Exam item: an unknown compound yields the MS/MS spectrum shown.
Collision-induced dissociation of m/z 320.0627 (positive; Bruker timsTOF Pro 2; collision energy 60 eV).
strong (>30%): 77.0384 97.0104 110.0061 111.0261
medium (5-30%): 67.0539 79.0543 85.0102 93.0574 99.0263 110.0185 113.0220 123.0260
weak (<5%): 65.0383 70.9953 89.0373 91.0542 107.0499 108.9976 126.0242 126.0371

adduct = [M+H]+
neutral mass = 319.0562
formula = C13H13N5OS2
rdbe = 10
smiles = O=C(Cn1nnc(-c2cccs2)n1)NCCc1cccs1
